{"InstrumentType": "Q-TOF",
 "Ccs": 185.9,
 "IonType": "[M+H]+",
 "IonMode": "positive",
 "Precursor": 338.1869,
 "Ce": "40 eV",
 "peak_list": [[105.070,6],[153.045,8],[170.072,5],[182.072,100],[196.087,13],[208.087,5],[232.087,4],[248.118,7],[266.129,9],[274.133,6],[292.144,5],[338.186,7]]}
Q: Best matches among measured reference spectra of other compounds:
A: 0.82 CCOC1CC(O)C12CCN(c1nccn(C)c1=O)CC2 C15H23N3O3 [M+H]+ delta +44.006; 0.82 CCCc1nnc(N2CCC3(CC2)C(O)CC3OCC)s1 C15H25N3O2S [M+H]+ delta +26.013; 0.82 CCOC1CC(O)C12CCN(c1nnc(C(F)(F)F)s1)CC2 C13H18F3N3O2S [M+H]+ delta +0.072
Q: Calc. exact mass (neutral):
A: 337.1790
Q: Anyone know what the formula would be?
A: C20H23N3O2
Q: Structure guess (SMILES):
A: CCOC1CC(O)C12CCN(c1cc(C#N)c3ccccc3n1)CC2
